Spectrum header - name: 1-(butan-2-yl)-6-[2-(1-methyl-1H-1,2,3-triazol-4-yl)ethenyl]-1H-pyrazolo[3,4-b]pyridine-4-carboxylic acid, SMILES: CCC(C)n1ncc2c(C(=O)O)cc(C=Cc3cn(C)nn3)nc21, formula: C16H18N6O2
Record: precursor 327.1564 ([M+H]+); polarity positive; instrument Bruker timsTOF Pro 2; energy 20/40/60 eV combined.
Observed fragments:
131.0612  10 / 156.0565  17 / 157.0643  37 / 158.0718  17 / 184.0522  6 / 202.0619  51 / 214.0621  17 / 225.0780  28 / 243.0886  100 / 258.1247  6 / 299.1515  18 / 327.1568  61
Ion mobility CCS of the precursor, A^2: 258.8
